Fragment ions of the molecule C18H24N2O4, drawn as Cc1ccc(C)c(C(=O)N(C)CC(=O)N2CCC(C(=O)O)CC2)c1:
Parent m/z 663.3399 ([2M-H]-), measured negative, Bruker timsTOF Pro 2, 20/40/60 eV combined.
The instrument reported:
- s (>30%): 331.1665 [C18H23N2O4-]
- m (5-30%): 128.0714 [C6H10NO2-]
- w (<5%): 287.1770 [C17H23N2O2-]
Ion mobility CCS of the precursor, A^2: 262.8
